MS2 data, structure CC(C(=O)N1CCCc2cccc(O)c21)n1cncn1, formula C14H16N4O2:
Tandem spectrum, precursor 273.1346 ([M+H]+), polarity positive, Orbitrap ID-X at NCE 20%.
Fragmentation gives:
s [over 30%]: m/z 70.0399 [C2H4N3+] / 204.1021 [C12H14NO2+] / 273.1353 [C14H17N4O2+]
m [5 to 30%]: m/z 176.0709 [C10H10NO2+] / 176.1073 [C11H14NO+] / 255.1244 [C14H15N4O+]
w [up to 5%]: m/z 148.0758 [C9H10NO+] / 228.1138
